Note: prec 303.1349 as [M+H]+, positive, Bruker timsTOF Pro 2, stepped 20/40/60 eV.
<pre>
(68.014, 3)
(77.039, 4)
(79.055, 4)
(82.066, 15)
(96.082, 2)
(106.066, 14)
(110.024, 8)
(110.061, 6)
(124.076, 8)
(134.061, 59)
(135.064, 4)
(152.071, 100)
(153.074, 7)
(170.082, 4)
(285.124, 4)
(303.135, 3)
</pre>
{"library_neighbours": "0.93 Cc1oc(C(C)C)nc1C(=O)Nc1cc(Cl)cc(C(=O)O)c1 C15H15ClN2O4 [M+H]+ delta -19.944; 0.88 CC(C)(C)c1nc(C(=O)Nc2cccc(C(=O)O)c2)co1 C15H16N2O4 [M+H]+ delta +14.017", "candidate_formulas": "C10H24Cl2N4O2 (0.0 ppm), C19H17F3 (-2.0 ppm), C16H18N2O4 (+3.2 ppm), C9H23FN4O2S2 (+9.9 ppm); 40 CHNOPSFCl formulas within 10 ppm", "formula": "C16H18N2O4", "fragments": "152.071 C8H10NO2+, 134.061 C8H8NO+, 82.066 C5H8N+", "smiles": "Cc1ccc(C(=O)O)cc1NC(=O)c1nc(C(C)C)oc1C"}
